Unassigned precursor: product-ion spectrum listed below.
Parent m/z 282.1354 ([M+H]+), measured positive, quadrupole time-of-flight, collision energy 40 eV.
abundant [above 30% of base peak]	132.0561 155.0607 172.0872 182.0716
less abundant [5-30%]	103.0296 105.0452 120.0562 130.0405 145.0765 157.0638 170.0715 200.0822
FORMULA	C15H15N5O
SMILES	C1CC1c1noc(C2CCN(c3ncccc3C#N)C2)n1
